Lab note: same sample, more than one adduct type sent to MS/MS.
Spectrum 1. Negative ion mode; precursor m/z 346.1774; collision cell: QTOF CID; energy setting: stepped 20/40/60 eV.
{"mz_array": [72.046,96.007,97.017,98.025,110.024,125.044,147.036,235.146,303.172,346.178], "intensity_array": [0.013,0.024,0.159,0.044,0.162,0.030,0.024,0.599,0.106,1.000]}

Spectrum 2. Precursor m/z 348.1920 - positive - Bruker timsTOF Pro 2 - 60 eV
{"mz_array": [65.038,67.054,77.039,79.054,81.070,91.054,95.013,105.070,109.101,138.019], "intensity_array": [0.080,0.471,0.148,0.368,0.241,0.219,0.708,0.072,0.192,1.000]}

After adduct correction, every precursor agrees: 347.1847 from 346.1774 as [M-H]-, 347.1847 from 348.1920 as [M+H]+.
What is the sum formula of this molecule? C18H25N3O4. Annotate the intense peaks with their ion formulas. from the [M-H]- precursor, 303.172 C17H23N2O3-, 235.146 C13H19N2O2-, 110.024 C5H4NO2-, 98.025 C4H4NO2-, 97.017 C4H3NO2-. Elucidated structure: C(N)(=O)c1ccc(C(=O)NCC2(O)CN(CC3CCC4CC4C3)C2)o1.
